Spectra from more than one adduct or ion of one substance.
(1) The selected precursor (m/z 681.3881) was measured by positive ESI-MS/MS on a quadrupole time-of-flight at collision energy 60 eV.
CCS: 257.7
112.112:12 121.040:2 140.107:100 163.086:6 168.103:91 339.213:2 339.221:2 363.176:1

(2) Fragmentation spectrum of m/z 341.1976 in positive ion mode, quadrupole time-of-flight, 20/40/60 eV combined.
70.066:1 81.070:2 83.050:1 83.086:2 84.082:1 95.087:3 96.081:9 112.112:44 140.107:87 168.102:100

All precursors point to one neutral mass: 340.1904 from 681.3881 as [2M+H]+, 340.1903 from 341.1976 as [M+H]+.
Question: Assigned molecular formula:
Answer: C19H24N4O2
Question: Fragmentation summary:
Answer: from the [2M+H]+ precursor, 168.103 C9H14NO2+; 163.086 C9H11N2O+; 140.107 C8H14NO+; 112.112 C7H14N+
Question: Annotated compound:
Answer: N-(3-methyl-5-phenyl-1H-pyrazol-4-yl)-2-(2-oxoazocan-1-yl)acetamide
Question: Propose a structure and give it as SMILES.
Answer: Cc1n[nH]c(-c2ccccc2)c1NC(=O)CN1CCCCCCC1=O
